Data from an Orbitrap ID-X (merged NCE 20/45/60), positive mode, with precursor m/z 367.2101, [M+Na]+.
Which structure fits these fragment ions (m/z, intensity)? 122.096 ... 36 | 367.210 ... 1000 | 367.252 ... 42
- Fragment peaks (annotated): 122.096 C8H12N+
- What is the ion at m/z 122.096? C8H12N+
- Elemental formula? C19H28N4O2
- Please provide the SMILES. Cn1nc(C2CC2)cc1CNC(=O)C1CCCCC1N1CCCC1=O
